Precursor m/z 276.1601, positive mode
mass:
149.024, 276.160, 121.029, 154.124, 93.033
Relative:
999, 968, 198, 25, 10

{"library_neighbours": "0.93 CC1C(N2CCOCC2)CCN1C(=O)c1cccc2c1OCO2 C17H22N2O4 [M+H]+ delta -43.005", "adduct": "[M+H]+", "neutral_mass": "275.1521", "candidate_formulas": "C9H21N7OS (0.0 ppm), C16H21NO3 (+2.5 ppm), C11H22ClN5O (+5.6 ppm); 10 CHNOPSFCl formulas within 10 ppm", "formula": "C16H21NO3", "fragments": "149.024 C8H5O3+, 121.029 C7H5O2+", "smiles": "CC(C)C1CCCCN1C(=O)c1ccc2c(c1)OCO2", "instrument": "Bruker timsTOF Pro 2", "collision_energy": "stepped 20/40/60 eV"}
